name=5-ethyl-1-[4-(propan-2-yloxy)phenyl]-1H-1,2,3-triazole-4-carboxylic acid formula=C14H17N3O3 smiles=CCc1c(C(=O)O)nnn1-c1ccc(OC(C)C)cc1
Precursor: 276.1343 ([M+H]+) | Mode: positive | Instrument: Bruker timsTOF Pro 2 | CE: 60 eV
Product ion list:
Strong (>30%): 89.039 [C7H5+]	90.046 [C7H6+]	117.058	144.045	145.053	148.076. Medium (5-30%): 77.039 [C6H5+]	93.034 [C6H5O+]	94.042 [C4H4N3+]	104.050	105.034	115.055 [C9H7+]	116.050	118.042	120.044	130.066	131.050	133.053	143.073	159.069.
